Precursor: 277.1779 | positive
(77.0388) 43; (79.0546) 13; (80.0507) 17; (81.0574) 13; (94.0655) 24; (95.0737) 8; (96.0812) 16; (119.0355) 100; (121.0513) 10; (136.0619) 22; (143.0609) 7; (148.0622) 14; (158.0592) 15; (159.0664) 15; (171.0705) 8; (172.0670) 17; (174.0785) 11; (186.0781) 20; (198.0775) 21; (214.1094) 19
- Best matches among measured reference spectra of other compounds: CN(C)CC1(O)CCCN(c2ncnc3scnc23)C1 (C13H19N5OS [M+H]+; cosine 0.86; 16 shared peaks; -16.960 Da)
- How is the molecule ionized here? [M+H]+
- Neutral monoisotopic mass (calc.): 276.1699
- What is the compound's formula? C13H20N6O
- Give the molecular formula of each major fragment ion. 198.0775 C10H8N5+; 186.0781 C9H8N5+; 136.0619 C5H6N5+; 119.0355 C5H3N4+; 94.0655 C6H8N+
- SMILES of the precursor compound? C1CN(c2ncnc3[nH]ncc23)CC(O)(CN(C)C)C1
- Instrument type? Bruker timsTOF Pro 2
- Collision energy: 60 eV
- CCS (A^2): 161.5
